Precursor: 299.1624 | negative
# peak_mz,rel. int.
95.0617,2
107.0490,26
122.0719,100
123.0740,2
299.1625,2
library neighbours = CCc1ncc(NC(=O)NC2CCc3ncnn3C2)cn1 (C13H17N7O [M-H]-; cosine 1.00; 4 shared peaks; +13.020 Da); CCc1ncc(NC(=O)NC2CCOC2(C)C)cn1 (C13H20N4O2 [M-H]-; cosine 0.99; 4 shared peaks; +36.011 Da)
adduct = [M-H]-
formula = C15H20N6O
precursor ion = C15H19N6O-
groups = urea; pyrazole; pyrimidine
smiles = CCc1ncc(NC(=O)Nc2cnn(C3CCCC3)c2)cn1
instrument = Bruker timsTOF Pro 2
collision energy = 20/40/60 eV combined
ccs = 183.6
